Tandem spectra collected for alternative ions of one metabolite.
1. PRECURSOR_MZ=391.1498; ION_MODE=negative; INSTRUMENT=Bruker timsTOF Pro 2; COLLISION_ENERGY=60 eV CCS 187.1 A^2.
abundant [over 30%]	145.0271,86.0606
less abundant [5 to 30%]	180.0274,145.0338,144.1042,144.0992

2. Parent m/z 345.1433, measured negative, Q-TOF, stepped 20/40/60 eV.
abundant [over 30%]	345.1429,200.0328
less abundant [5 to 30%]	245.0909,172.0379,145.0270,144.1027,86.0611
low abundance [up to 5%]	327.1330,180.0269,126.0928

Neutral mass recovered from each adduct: 346.1516 from 391.1498 as [M+HCOO]-, 346.1506 from 345.1433 as [M-H]-.
Determine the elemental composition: C16H21F3N2O3
Key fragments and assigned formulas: from the [M-H]- precursor, 200.0328 C9H5F3NO-, 172.0379 C8H5F3N-, 145.0270 C7H4F3-, 144.1027 C7H14NO2-, 86.0611 C4H8NO-
Propose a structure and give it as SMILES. c1cc(C(F)(F)F)ccc1CNC(=O)N(C)CC1(O)CCOCC1
Compound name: 3-[(4-hydroxyoxan-4-yl)methyl]-3-methyl-1-{[4-(trifluoromethyl)phenyl]methyl}urea
